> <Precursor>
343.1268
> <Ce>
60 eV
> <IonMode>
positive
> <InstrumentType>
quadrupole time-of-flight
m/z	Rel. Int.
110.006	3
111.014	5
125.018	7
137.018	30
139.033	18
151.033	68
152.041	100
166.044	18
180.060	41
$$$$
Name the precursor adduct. [M+H]+
Give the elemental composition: C14H22N4O2S2
Fragmentation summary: 180.060 C8H10N3S+; 152.041 C7H8N2S+; 151.033 C7H7N2S+
2D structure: Cc1nc2sccn2c1CN(C)S(=O)(=O)N1CCCC(C)C1
